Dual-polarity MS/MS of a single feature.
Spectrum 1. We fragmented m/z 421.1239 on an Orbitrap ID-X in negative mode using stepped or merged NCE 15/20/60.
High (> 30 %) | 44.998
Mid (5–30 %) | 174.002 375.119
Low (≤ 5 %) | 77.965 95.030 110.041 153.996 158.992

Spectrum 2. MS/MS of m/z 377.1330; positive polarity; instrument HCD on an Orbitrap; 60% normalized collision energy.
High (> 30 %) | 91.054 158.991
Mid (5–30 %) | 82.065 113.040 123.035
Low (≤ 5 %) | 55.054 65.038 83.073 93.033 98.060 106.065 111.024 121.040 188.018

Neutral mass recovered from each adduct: 376.1257 from 421.1239 as [M+HCOO]-; 376.1257 from 377.1330 as [M+H]+.
Formula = C19H21FN2O3S
Fragments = from the [M+HCOO]- precursor, 375.119 C19H20FN2O3S-; 153.996 C6H4NO2S-; 95.030 C6H4F-
Smiles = O=C(NCc1ccccc1)C1CCN(S(=O)(=O)c2ccccc2F)CC1
